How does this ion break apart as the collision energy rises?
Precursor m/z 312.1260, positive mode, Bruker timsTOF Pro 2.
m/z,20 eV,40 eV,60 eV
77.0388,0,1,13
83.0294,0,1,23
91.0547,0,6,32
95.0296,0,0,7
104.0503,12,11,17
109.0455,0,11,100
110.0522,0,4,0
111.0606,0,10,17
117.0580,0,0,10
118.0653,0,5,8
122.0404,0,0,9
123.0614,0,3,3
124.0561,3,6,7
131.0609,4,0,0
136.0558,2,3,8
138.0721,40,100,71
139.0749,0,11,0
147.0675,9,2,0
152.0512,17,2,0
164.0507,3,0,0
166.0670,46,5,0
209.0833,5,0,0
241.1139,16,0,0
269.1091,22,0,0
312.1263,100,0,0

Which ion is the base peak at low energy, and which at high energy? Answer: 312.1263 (C16H15FN5O+) and 109.0455 (C7H6F+), respectively.
{"adduct": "[M+H]+", "fragments": "166.0670 C9H9FNO+; 152.0512 C8H7FNO+; 138.0721 C8H9FN+; 111.0606 C7H8F+; 109.0455 C7H6F+; 91.0547 C7H7+; 77.0388 C6H5+", "formula": "C16H14FN5O", "smiles": "c1(C)ccc(F)cc1NC(=O)Cn1nnc(-c2ccccc2)n1"}
